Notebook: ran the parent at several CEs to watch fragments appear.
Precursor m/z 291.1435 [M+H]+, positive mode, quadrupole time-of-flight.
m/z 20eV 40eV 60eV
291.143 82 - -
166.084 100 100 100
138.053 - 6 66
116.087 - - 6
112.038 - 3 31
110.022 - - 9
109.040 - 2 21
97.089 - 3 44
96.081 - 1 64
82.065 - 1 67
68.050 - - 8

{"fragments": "166.084 C7H11F3N+, 138.053 C5H7F3N+, 112.038 C3H5F3N+, 109.040 C5H5N2O+, 97.089 C6H11N+, 96.081 C6H10N+, 82.065 C5H8N+", "formula": "C12H17F3N4O", "smiles": "Cc1cc(C(=O)NC2CCC(C(F)(F)F)N(C)C2)[nH]n1"}
